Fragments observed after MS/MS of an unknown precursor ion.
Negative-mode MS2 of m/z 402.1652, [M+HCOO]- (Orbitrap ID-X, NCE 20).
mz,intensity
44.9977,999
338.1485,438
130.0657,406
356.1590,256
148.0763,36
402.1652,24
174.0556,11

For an [M+HCOO]- ion, the uncharged species has mass 402.1652 - 44.9982 = 357.1670 Da.
Of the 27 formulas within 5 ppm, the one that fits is C17H22F3N3O2 (+1.6 ppm, RDBE 7).
Interpreting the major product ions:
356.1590 C17H21F3N3O2-, loss of formic acid from the adduct (CH2O2)
338.1485 C17H19F3N3O-, loss of CH4O3
148.0763 C9H10NO-, loss of C9H13F3N2O3
130.0657 C9H8N-, loss of C9H15F3N2O4
What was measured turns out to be O=C(NCC1CCN(CC(F)(F)F)C1)NC1c2ccccc2CC1O, i.e. C17H22F3N3O2.
